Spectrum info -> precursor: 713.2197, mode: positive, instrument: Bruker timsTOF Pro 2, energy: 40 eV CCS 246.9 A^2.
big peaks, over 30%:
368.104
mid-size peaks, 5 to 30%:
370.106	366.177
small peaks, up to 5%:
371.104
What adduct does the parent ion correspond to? [2M+Na]+. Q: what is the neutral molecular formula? C17H19N3O3S. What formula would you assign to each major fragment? 368.104 C17H19N3NaO3S+.
